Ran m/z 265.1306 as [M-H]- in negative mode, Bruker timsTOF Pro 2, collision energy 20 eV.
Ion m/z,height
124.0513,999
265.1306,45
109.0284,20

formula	C12H18N4O3
fragments	124.0513 C5H6N3O-
groups	methoxy, urea, pyrimidine
smiles	COc1nccc(NC(=O)NCC2CCOCC2)n1
